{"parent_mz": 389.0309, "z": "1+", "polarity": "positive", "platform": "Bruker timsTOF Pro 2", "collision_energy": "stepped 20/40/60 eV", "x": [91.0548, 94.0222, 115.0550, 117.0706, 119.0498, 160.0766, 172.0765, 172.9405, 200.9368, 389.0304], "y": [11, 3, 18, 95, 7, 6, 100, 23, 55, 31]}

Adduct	[M+H]+
Formula	C18H14BrFN2O2
Rdbe	12
Smiles	Cc1ccc(-c2cnc(CNC(=O)c3cc(F)ccc3Br)o2)cc1
Name	2-bromo-5-fluoro-N-{[5-(4-methylphenyl)-1,3-oxazol-2-yl]methyl}benzamide
